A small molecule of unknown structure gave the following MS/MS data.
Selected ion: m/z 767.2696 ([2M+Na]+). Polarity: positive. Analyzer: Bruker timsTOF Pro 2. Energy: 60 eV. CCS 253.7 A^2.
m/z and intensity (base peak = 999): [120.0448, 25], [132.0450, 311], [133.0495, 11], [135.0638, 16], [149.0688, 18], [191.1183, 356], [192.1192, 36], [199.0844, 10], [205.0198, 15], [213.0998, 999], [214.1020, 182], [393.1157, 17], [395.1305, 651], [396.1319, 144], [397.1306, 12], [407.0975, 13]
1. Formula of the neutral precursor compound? C19H18F2N4O2
2. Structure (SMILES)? CC(C)NC(=O)c1ccccc1NCc1noc(-c2ccc(F)cc2F)n1
